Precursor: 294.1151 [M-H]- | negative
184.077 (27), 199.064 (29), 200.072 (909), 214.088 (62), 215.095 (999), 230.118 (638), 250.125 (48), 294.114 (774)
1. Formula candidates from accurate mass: C15H18FNO4 (+1.3 ppm), C11H23ClN3O2P (+2.5 ppm), C11H17N7OS (+2.9 ppm), C13H17F4NO2 (+9.6 ppm); 27 CHNOPSFCl formulas within 10 ppm
2. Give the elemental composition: C15H18FNO4
3. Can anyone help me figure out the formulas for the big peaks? 230.118 C14H16NO2-, 215.095 C13H13NO2-, 200.072 C12H10NO2-
4. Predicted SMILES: COc1ccc(C(=O)N2CCCC(C)C2C(=O)O)c(F)c1
5. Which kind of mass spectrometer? Bruker timsTOF Pro 2
6. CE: 20 eV
7. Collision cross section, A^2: 170.2
